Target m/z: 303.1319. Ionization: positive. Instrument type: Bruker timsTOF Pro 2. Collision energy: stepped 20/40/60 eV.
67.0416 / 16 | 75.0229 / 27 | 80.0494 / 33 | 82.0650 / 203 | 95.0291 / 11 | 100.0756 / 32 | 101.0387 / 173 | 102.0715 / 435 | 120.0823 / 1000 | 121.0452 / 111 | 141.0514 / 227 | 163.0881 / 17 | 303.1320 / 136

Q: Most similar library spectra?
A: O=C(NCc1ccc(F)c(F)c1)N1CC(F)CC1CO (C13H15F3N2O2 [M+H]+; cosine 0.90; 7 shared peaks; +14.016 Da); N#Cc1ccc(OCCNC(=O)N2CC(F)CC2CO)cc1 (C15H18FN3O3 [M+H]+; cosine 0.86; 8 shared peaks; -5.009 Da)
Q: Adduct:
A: [M+H]+
Q: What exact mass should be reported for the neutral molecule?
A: 302.1242
Q: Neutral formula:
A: C14H17F3N2O2
Q: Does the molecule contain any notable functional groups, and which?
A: alcohol, urea, benzene ring, pyrrolidine, aryl fluoride
Q: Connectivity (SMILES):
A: CC(NC(=O)N1CC(F)CC1CO)c1ccc(F)cc1F
